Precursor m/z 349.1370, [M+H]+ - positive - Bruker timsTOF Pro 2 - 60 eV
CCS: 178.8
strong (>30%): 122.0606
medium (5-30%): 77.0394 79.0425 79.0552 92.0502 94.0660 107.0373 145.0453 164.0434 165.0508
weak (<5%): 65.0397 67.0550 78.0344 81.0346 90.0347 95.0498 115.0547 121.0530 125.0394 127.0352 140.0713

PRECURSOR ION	C18H19F2N2O3+
FORMULA	C18H18F2N2O3
SMILES	COc1cccc(CC(=O)N2CC(O)CC2c2ccc(F)c(F)c2)n1
